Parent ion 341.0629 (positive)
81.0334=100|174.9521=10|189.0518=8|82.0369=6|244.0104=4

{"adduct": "[M+H]+", "formula": "C14H16N2O4S2", "precursor_ion": "C14H17N2O4S2+", "fragments": "244.0104 C9H10NO3S2+; 174.9521 C5H3O3S2+; 81.0334 C5H5O+", "smiles": "O=C(NCc1ccco1)c1sccc1S(=O)(=O)N1CCCC1", "instrument": "Bruker timsTOF Pro 2", "collision_energy": "40 eV", "ccs": "172.7"}
